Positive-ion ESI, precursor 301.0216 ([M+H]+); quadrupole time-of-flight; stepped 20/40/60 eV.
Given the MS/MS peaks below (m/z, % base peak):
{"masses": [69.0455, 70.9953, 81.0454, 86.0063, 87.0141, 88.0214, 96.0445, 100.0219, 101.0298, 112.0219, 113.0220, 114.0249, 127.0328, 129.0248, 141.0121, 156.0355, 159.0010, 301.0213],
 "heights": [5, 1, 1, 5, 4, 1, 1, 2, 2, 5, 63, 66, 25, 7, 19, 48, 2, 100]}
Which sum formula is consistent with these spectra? C12H10ClFN2O2S
What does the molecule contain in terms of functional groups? amide; benzene ring; thiazole; aryl fluoride; aryl chloride
Annotation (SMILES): Cc1ncsc1NC(=O)COc1ccc(F)c(Cl)c1
Chemical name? 2-(3-chloro-4-fluorophenoxy)-N-(4-methyl-1,3-thiazol-5-yl)acetamide
